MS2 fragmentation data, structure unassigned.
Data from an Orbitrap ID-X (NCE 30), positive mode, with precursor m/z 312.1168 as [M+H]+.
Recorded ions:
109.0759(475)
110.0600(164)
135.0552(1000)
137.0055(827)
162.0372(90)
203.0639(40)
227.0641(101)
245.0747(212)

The [M+H]+ assignment implies a neutral mass of 312.1168 - 1.0073 = 311.1095 Da.
Searched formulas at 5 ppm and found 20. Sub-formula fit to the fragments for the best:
C9H19ClFN7S 0.0 ppm, 53%
C11H16F3N3O4 +0.7 ppm, 37%
C17H17N3OS +0.9 ppm, 100%
C14H18FN3O2S -2.7 ppm, 97%
C14H15F2N3O3 +4.4 ppm, 56%
Fragment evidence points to C17H17N3OS; deviation +0.9 ppm, 11 rings plus double bonds.
The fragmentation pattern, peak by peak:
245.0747 C13H13N2OS+, loss of C4H5N
227.0641 C13H11N2S+, loss of C4H7NO
137.0055 C7H5OS+, loss of C10H13N3
135.0552 C7H7N2O+, loss of C10H11NS
109.0759 C6H9N2+, loss of C11H9NOS
Give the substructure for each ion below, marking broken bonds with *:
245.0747 *C(CC(=O)NCc1ccccn1)c1ccsc1
137.0055 *C(=O)CC(*)c1ccsc1
135.0552 *C(=O)NCc1ccccn1
109.0759 *NCc1ccccn1
The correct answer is EiM08-39258, C17H17N3OS, SMILES O=C(CC(c1ccsc1)n1cccc1)NCc1ccccn1.
